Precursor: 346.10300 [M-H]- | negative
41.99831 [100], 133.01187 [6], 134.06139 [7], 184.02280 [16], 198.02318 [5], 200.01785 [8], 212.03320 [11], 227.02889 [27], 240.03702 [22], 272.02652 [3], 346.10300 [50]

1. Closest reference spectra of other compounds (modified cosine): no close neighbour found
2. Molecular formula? C20H17N3OS
3. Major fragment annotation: 240.03702 C13H8N2OS-, 227.02889 C12H7N2OS-, 41.99831 CNO-
4. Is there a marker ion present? 41.99831 = cyanate
5. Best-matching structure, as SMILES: Cc1cccc(NCc2nc3scc(-c4ccccc4)c3c(=O)[nH]2)c1
6. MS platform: Orbitrap ID-X
7. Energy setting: NCE 45%
